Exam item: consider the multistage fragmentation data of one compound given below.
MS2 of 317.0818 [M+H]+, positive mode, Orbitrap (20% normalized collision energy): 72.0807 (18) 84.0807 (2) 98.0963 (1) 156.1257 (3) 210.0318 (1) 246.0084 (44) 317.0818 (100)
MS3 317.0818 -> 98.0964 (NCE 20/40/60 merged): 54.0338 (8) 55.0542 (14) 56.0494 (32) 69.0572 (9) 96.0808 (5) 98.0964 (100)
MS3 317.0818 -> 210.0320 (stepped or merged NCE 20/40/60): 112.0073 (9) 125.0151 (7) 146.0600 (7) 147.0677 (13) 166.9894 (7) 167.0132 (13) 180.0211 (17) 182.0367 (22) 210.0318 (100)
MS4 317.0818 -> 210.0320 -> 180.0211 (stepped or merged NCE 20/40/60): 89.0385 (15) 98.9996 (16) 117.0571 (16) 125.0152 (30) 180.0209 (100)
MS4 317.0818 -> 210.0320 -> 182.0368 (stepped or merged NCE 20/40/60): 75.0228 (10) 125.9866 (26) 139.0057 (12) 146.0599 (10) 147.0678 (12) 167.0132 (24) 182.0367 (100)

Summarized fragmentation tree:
C14H19Cl2N2O2+ -(C8H7Cl2NO2)-> C6H12N+
C14H19Cl2N2O2+ -(C4H10ClN)-> C10H9ClNO2+ -(CH2O)-> C9H7ClNO+
C14H19Cl2N2O2+ -(C4H10ClN)-> C10H9ClNO2+ -(CO)-> C9H9ClNO+
What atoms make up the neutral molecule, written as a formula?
C14H18Cl2N2O2
Please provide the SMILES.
O=C(COc1ccc(Cl)cc1Cl)NCCN1CCCC1
